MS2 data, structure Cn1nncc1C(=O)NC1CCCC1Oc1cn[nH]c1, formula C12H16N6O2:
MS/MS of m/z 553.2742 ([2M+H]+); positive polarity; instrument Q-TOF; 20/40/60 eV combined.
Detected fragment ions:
277.141 100 C12H17N6O2+
193.108 18 C9H13N4O+
96.081 11 C6H10N+
110.069 7
110.035 6 C4H4N3O+
110.095 5
79.054 5
82.065 5 C5H8N+
